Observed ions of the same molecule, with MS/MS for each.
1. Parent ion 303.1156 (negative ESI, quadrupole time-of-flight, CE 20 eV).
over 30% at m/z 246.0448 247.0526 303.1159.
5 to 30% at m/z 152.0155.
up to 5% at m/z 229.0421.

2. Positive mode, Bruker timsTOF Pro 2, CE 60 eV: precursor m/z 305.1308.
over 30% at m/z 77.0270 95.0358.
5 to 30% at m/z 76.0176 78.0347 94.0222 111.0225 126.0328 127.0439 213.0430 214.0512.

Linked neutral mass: 304.1229 from 303.1156 as [M-H]-; 304.1235 from 305.1308 as [M+H]+
Formula: C16H17FN2O3
Fragments: from the [M-H]- precursor, 247.0526 C12H8FN2O3-; 246.0448 C12H7FN2O3-; 229.0421 C12H6FN2O2-; 152.0155 C7H3FNO2-
Smiles: CC(C)(C)Oc1cc(F)ccc1NC(=O)c1cc[nH]c(=O)c1
